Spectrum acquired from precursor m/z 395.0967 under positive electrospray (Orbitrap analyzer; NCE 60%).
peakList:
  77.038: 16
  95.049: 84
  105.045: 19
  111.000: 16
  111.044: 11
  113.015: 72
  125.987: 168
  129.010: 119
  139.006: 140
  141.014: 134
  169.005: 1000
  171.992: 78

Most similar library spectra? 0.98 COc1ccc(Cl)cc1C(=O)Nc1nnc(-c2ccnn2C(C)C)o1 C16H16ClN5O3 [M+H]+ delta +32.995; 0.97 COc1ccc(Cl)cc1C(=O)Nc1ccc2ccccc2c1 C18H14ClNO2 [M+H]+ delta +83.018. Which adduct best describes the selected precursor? [M+H]+. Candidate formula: C19H17ClF2N2O3. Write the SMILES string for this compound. COc1ccc(Cl)cc1C(=O)N1CCN(C(=O)c2ccc(F)cc2F)CC1.
